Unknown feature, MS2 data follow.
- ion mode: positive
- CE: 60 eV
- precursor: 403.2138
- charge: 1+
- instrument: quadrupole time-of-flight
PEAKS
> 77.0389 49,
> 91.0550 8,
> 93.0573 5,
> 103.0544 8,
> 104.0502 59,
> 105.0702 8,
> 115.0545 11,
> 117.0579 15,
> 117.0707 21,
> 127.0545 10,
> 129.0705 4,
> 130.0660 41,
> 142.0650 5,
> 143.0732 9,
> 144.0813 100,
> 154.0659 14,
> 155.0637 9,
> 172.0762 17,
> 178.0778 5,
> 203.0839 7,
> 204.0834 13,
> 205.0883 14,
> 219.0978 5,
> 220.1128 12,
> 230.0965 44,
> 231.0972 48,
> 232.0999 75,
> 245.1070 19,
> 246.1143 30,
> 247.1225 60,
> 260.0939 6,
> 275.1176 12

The [M+H]+ assignment implies a neutral mass of 403.2138 - 1.0073 = 402.2065 Da.
Taking C24H26N4O2 from the 92 candidates at 10 ppm (+2.4 ppm error, RDBE 14).
Fragment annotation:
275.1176 C18H15N2O+, loss of C6H12N2O
247.1225 C17H15N2+, loss of C7H12N2O2
246.1143 C17H14N2+, loss of C7H13N2O2
245.1070 C17H13N2+, loss of C7H14N2O2
232.0999 C16H12N2+, loss of C8H15N2O2
230.0965 C17H12N+, loss of C7H15N3O2
154.0659 C11H8N+, loss of C13H19N3O2
91.0550 C7H7+, loss of C17H20N4O2
77.0389 C6H5+, loss of C18H22N4O2; phenyl
Compound: Cc1ccc(-c2nn(-c3ccccc3)cc2C(=O)N2CCC(C(N)=O)CC2)c(C)c1; Formula: C24H26N4O2
